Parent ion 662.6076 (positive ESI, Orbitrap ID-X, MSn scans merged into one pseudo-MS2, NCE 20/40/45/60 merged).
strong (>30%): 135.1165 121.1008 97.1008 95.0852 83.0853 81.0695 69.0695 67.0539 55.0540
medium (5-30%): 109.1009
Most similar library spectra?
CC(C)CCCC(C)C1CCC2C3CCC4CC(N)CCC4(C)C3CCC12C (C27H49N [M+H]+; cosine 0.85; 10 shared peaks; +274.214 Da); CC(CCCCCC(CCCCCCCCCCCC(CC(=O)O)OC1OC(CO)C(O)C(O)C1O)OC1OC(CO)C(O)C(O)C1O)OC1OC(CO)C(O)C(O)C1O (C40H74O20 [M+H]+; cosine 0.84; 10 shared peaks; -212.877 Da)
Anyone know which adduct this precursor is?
[M]+
Neutral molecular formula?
C42H80NO4+
Which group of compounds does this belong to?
Fatty acid esters
Tentative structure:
CCCCCCCCC=CCCCCCCCC(=O)OCC(C[N+](C)(C)C)OC(=O)CCCCCCCC=CCCCCCCCC
